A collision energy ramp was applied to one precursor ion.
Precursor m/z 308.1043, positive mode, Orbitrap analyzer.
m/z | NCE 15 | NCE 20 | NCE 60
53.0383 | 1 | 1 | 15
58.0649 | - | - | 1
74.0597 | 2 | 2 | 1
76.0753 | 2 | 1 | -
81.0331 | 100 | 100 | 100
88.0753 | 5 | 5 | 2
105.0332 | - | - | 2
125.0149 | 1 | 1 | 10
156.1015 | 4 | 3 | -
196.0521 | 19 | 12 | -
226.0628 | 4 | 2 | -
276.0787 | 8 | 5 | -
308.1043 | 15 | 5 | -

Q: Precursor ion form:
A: [M+H]+
Q: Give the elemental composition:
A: C16H18ClNO3
Q: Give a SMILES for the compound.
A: COCCN(Cc1ccoc1)C(=O)Cc1ccccc1Cl
